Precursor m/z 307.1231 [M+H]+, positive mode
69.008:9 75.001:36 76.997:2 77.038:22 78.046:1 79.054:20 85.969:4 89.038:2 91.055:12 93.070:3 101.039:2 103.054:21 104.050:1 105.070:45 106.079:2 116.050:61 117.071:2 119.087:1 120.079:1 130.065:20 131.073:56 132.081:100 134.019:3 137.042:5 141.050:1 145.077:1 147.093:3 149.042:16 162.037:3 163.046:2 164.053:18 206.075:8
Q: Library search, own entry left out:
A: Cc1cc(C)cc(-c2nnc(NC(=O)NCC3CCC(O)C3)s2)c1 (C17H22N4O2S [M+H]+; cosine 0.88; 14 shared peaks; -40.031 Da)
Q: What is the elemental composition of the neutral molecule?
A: C14H18N4O2S
Q: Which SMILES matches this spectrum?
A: Cc1cc(C)cc(-c2nnc(NC(=O)NC(C)CO)s2)c1
Q: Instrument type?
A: Bruker timsTOF Pro 2
Q: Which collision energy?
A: 60 eV
Q: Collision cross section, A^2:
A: 175.9
